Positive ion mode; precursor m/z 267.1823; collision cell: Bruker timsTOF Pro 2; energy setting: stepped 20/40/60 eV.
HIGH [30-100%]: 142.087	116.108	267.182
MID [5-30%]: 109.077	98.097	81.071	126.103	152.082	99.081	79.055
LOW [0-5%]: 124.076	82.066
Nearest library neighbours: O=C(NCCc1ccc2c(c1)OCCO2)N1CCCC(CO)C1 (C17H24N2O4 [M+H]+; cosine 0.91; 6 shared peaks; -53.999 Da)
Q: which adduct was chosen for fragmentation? [M+H]+
MolecularFormula: C13H22N4O2
Fragment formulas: 142.087 C7H12NO2+, 116.108 C6H14NO+, 109.077 C6H9N2+, 98.097 C6H12N+, 81.071 C6H9+
Substructure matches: alcohol, urea, piperidine, pyrazole
Canonical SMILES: Cn1cc(CCNC(=O)N2CCC(CO)CC2)cn1
Compound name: 4-(hydroxymethyl)-N-[2-(1-methyl-1H-pyrazol-4-yl)ethyl]piperidine-1-carboxamide
